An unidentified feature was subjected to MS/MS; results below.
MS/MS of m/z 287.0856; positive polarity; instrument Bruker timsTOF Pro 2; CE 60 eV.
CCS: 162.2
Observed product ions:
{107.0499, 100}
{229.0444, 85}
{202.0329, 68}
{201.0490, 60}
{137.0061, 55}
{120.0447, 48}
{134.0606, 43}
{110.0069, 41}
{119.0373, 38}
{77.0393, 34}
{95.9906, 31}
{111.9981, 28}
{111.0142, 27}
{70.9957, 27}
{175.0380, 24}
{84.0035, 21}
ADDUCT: [M+H]+
FORMULA: C15H14N2O2S
SMILES: COc1ccccc1-c1nc(-c2c(C)noc2C)cs1
